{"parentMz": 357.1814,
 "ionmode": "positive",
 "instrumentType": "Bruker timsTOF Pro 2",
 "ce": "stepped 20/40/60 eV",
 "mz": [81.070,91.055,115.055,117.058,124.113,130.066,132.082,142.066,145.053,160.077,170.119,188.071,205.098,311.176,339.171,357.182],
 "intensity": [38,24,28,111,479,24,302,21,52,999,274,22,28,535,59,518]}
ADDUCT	[M+H]+
FORMULA	C20H24N2O4
NAME	1-(1-methyl-2-oxo-1,2,3,4-tetrahydroquinoline-4-carbonyl)-octahydro-1H-indole-2-carboxylic acid
SMILES	c1ccc2c(c1)C(C(=O)N1C(C(=O)O)CC3CCCCC31)CC(=O)N2C
